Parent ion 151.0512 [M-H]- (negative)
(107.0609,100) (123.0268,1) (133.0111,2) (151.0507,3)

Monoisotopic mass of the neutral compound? 152.0586
Provide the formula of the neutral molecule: C7H8N2O2
What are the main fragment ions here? 107.0609 C6H7N2-
Tentative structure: Cc1cc(C(=O)O)c(C)nn1
Instrument: Orbitrap ID-X
CE: NCE 20%
